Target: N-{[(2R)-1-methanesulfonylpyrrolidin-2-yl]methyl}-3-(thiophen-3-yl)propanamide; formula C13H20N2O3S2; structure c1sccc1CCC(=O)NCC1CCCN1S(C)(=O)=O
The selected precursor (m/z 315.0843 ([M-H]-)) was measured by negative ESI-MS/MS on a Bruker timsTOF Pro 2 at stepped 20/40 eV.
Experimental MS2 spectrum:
+++ (30-100%): [237.1073 [C12H17N2OS-] / 315.0849 [C13H19N2O3S2-]]
++ (5-30%): [111.0274 [C6H7S-] / 154.0322 [C7H8NOS-]]
Ion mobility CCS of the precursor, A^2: 171.9
